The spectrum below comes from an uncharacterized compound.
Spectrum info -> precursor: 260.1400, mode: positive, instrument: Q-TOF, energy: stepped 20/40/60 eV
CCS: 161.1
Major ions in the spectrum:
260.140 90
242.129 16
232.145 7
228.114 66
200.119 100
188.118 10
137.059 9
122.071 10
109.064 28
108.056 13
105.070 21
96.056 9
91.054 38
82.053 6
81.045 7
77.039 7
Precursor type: [M+H]+. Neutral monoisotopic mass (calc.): 259.1321. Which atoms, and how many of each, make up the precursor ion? C14H18N3O2+. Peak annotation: 228.114 C13H14N3O+, 200.119 C12H14N3+, 91.054 C7H7+. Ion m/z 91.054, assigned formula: C7H7+. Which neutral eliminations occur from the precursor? CH4O (methanol) to 228.114. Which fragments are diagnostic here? 91.054 = benzyl/tropylium, 77.039 = phenyl. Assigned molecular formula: C14H17N3O2. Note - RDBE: 8. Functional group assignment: amide, methoxy, benzene ring, pyrazole. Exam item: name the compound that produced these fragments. 2-methoxy-N-[3-(2-phenylethyl)-1H-pyrazol-5-yl]acetamide. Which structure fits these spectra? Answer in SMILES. COCC(=O)Nc1cc(CCc2ccccc2)n[nH]1.
